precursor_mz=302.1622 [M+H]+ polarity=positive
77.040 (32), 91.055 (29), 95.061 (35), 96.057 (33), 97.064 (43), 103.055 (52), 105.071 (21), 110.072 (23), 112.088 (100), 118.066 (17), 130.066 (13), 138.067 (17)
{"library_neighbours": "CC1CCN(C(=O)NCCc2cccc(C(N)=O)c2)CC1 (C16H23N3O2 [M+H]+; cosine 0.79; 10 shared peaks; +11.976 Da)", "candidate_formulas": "C15H19N5O2 (+3.5 ppm), C15H27NOS2 (+5.0 ppm), C10H20ClN9 (+6.3 ppm); 22 CHNOPSFCl formulas within 10 ppm", "formula": "C15H19N5O2", "precursor_ion": "C15H20N5O2+", "groups": "amide, urea, benzene ring, pyrazole", "smiles": "Cc1cn(C)nc1NC(=O)NCCc1cccc(C(N)=O)c1", "instrument": "Bruker timsTOF Pro 2", "collision_energy": "60 eV", "ccs": "166.6"}
